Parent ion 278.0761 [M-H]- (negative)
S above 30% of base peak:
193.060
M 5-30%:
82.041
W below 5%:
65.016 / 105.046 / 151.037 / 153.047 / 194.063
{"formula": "C10H12F3N3O3", "groups": "carboxylic acid, amide, pyrazole, trifluoromethyl", "smiles": "CC(C)(CC(=O)Nc1cc(C(=O)O)[nH]n1)C(F)(F)F", "instrument": "Bruker timsTOF Pro 2", "collision_energy": "40 eV", "ccs": "154.0"}
